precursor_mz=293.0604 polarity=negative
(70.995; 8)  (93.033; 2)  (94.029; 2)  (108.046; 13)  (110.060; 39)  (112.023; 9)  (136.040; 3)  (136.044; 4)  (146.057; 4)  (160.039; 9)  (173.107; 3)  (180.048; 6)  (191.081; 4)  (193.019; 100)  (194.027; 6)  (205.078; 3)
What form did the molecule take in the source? [M-H]-
Neutral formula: C13H14N2O4S
Note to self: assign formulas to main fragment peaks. 112.023 C5H6NS-, 110.060 C6H8NO-, 108.046 C6H6NO-
Neutral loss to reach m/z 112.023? C8H7NO4
Translate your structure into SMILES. Cc1nc(C)c(C(=O)NCc2cc(C(=O)O)c(C)o2)s1
Instrument: Bruker timsTOF Pro 2
Collision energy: 40 eV
CCS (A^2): 192.0
